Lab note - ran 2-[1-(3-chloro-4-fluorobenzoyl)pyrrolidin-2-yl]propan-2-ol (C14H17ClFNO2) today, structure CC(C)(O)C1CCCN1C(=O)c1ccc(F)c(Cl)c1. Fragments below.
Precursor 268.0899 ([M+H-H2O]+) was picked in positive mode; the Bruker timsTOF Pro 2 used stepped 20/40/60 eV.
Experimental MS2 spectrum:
74.0156=2, 108.9844=12, 128.9908=45, 152.0627=3, 156.9871=100, 165.0701=4, 167.0856=4, 178.0781=14, 179.0852=12, 268.0903=17
CCS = 162.9
